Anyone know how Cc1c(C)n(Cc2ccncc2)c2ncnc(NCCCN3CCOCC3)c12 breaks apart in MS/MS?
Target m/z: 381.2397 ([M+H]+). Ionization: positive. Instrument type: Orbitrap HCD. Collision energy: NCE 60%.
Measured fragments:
100.0756|0.04
128.1068|0.03
161.0821|0.06
174.0900|0.03
187.0978|0.07
201.1134|0.27
202.1212|0.79
238.1087|0.03
252.1244|0.03
253.1321|0.07
266.1401|0.38
294.1714|1.00
